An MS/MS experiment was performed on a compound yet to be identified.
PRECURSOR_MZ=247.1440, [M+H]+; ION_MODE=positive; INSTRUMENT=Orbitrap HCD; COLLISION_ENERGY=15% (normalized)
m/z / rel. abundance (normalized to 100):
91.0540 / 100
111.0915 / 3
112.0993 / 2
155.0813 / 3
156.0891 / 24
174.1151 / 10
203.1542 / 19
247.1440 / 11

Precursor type [M+H]+; M(neutral) = 247.1440 - 1.0073 = 246.1367 Da.
5 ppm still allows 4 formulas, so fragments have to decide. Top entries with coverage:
C14H18N2O2 -0.4 ppm, 100%
C9H19ClN6 +3.1 ppm, 3%
C7H18N8S -3.2 ppm, 65%
C9H18F4N2O +4.9 ppm, 0%
The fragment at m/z 203.1542 argues against C7H18N8S, since only C14H18N2O2 gives a fit, namely C13H19N2+.
Of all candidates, C14H18N2O2 explains the product ions best (-0.4 ppm, RDBE 7).
What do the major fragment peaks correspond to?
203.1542 C13H19N2+, loss of carbon dioxide (CO2)
174.1151 C11H14N2+, loss of C3H5O2
156.0891 C7H12N2O2+, loss of C7H7
91.0540 C7H7+, loss of C7H12N2O2; benzyl/tropylium
Which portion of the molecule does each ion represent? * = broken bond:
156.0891 *OC(=O)N1CCNC2(CC2)C1
91.0540 *Cc1ccccc1
Assigned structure c1ccc(COC(=O)N2CCNC3(CC3)C2)cc1; molecular formula C14H18N2O2.
